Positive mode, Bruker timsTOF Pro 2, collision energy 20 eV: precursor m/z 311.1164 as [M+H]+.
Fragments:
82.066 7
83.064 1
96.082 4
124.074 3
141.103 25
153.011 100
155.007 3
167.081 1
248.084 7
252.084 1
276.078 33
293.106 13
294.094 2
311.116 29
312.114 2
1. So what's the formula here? C15H19ClN2O3
2. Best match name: 2-[1-(4-chloro-2-methylbenzoyl)-3-hydroxypiperidin-3-yl]acetamide
3. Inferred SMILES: Cc1cc(Cl)ccc1C(=O)N1CCCC(O)(CC(N)=O)C1
